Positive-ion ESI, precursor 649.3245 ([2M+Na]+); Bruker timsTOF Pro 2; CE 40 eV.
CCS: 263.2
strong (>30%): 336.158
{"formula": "C19H23NO3", "rdbe": "9"}
